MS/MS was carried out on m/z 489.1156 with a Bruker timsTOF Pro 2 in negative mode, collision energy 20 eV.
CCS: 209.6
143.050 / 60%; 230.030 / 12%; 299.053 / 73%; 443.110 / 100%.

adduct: [M+HCOO]-
neutral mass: 444.1177
formula: C22H24N2O4S2
smiles: O=C(Cc1ccc(S(=O)(=O)N2CCCC2)s1)NCCOc1ccc2ccccc2c1
